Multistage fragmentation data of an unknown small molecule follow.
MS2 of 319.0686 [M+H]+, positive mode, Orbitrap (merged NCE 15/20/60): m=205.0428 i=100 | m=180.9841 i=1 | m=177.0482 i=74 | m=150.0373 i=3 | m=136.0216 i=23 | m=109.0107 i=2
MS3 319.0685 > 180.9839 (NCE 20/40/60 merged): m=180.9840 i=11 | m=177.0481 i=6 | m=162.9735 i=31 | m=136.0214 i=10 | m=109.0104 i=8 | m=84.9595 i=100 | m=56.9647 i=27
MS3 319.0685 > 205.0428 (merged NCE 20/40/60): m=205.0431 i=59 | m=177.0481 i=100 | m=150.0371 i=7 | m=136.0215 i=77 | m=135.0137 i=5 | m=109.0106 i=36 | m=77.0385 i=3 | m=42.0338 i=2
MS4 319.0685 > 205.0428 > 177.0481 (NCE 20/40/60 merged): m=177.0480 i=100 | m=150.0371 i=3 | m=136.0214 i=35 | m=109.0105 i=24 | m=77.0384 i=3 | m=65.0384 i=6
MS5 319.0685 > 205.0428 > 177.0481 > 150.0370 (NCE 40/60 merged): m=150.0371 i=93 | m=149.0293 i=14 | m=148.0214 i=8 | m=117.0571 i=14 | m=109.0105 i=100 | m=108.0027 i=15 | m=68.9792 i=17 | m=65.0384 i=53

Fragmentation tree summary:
C14H15N4OS2+ -(C4H6N2S)-> C10H9N2OS+ -(CO)-> C9H9N2S+ -(CHN)-> C8H8NS+
1. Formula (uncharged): C14H14N4OS2
2. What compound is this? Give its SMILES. CN(CC(=O)Nc1nc(C)cs1)c1nc2ccccc2s1
